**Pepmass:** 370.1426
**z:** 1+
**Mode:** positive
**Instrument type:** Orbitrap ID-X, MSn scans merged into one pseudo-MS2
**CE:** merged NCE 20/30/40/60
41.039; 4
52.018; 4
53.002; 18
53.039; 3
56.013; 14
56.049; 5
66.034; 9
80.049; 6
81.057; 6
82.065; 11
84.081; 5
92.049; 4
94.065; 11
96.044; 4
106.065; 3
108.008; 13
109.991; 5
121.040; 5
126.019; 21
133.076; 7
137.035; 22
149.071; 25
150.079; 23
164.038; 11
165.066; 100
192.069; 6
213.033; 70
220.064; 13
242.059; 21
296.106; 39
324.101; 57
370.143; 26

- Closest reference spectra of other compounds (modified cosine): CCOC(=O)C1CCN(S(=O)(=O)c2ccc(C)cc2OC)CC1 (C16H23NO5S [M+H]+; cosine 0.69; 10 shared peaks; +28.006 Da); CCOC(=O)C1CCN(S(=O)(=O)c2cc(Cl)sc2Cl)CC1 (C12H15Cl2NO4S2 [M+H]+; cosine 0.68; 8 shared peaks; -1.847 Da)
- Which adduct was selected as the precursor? [M+H]+
- Neutral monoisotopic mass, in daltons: 369.1358
- Which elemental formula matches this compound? C16H23N3O5S
- Assign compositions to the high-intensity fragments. 324.101 C14H18N3O4S+, 296.106 C13H18N3O3S+, 213.033 C8H9N2O3S+
- Enter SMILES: CCOC(=O)C1CCN(S(=O)(=O)c2cc3n(c2)CCCNC3=O)CC1
- Name: ETHYL 1-({1-OXO-1H,2H,3H,4H,5H-PYRROLO[1,2-A][1,4]DIAZEPIN-8-YL}SULFONYL)PIPERIDINE-4-CARBOXYLATE
